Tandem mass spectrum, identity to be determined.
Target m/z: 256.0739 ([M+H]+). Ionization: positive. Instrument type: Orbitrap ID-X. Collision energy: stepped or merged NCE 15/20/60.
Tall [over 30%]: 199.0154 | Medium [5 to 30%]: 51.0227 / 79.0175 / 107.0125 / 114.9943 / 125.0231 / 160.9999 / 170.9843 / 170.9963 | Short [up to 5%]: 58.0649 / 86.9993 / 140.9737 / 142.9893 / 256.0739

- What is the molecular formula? C12H14ClNO3
- What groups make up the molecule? amide; phenol; benzene ring; aryl chloride
- Structure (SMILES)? CCOc1cc(C(=O)NC2CC2)cc(Cl)c1O
